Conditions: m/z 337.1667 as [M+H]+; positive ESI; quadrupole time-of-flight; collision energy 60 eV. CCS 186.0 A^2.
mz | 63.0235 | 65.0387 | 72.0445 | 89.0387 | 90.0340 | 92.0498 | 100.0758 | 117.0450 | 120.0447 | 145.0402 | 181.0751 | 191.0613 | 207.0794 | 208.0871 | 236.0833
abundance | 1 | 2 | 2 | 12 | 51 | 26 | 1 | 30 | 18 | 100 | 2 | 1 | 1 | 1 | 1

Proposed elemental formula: C19H20N4O2
Molecular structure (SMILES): CCN(CC)C(=O)c1cccc(NC(=O)c2n[nH]c3ccccc23)c1
